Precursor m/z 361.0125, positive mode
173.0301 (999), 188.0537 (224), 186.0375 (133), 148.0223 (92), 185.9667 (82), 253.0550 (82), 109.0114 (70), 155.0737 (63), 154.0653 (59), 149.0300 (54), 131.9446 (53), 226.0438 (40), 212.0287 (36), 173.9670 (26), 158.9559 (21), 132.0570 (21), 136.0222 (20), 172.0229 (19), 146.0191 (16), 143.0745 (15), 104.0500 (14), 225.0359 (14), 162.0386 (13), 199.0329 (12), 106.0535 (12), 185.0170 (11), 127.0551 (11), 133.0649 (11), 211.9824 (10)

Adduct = [M+H]+
Neutral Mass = 360.0044
Formula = C15H13BrN4S
Fragments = 188.0537 C11H10NS+; 186.0375 C11H8NS+; 185.9667 C5H5BrN3+; 173.0301 C10H7NS+; 148.0223 C8H6NS+
Groups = benzene ring; pyrrolidine; thiazole; pyrimidine; aryl bromide
Smiles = Brc1cncnc1N1CCCC1c1nc2ccccc2s1
Instrument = Bruker timsTOF Pro 2
Collision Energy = 60 eV
Ccs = 171.6
